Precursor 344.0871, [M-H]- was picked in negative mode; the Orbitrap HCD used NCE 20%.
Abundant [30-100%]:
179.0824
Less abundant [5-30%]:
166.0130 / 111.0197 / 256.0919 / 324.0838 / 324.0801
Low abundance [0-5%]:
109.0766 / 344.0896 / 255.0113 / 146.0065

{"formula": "C17H16FN3O2S", "smiles": "N#Cc1ccc(F)c(CSc2nc(O)cc(=O)n2C2CCCC2)c1"}
